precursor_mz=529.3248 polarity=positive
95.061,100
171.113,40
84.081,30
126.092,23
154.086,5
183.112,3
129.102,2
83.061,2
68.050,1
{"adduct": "[2M+H]+", "formula": "C13H20N4O2", "smiles": "CC(=O)N1CCC(C)(C(=O)NCc2c[nH]nc2C)C1", "instrument": "Bruker timsTOF Pro 2", "collision_energy": "60 eV", "ccs": "221.2"}
